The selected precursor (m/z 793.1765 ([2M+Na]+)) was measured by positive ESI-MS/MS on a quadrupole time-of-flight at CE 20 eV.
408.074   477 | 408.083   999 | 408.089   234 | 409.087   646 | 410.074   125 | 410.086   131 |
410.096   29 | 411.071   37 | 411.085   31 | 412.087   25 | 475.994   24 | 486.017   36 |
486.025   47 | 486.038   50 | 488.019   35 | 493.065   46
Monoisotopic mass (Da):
385.0919
Empirical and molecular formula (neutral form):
C19H19N3O2S2
What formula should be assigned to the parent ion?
C38H38N6NaO4S4+
